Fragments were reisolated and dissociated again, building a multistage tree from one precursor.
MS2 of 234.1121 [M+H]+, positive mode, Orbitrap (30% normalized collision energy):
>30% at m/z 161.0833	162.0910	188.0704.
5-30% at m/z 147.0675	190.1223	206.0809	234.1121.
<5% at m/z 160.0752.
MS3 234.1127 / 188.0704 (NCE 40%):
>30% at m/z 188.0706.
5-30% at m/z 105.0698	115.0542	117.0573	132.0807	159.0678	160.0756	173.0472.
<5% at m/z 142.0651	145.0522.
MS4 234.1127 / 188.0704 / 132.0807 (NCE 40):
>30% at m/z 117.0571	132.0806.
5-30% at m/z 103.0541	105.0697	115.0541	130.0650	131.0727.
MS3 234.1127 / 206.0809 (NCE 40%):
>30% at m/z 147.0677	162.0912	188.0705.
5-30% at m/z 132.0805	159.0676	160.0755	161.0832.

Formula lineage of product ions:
C13H16NO3+, minus C2H6O gives C11H10NO2+, minus C2O2 gives C9H10N+
C13H16NO3+, minus C2H4 gives C11H12NO3+
Formula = C13H15NO3
Name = Mecarbinate
Smiles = CCOC(=O)c1c(C)n(C)c2ccc(O)cc12
